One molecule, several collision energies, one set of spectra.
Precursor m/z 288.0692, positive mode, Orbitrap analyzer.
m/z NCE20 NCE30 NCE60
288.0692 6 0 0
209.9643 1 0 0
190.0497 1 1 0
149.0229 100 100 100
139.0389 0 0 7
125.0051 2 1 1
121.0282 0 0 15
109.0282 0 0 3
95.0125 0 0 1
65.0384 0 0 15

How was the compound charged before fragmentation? [M+H-H2O]+. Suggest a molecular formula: C15H15NO4S. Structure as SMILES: Cc1ccsc1C(O)CNC(=O)c1ccc2c(c1)OCO2.
